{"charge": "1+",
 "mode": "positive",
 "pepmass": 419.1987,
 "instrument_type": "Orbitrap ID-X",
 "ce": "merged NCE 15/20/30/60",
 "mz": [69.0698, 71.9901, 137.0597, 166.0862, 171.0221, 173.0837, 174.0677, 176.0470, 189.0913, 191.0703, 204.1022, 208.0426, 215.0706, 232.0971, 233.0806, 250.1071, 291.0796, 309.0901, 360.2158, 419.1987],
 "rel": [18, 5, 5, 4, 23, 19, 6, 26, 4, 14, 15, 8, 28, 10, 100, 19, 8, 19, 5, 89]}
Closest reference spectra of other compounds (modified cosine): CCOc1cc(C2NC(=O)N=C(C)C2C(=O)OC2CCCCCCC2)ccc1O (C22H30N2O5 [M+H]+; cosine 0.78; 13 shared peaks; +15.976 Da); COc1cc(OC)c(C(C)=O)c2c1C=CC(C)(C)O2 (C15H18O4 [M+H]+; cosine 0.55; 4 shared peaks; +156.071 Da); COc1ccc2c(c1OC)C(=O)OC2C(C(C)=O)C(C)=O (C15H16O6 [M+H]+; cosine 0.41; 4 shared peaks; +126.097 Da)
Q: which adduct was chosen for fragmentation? [M+H]+
What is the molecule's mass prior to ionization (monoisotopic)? 418.1926
Formulas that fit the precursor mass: C16H33Cl2FN4O3 (+0.1 ppm), C22H30N2O4S (-2.9 ppm), C18H33ClF2O6 (-4.7 ppm); 64 CHNOPSFCl formulas within 5 ppm
What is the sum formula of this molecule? C22H30N2O4S
Fragment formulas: 250.1071 C13H16NO4+; 233.0806 C13H13O4+; 215.0706 C13H11O3+; 173.0837 C11H11NO+; 171.0221 C6H7N2O2S+
List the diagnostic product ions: 69.0698 = prenyl cation
Annotated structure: C1(C(=O)OC2CCC(C)C(C)C2)=C(C)NC(=S)NC1c1cc(OC)ccc1OC
Identify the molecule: 3,4-dimethylcyclohexyl 4-(2,5-dimethoxyphenyl)-6-methyl-2-thioxo-1,2,3,4-tetrahydropyrimidine-5-carboxylate
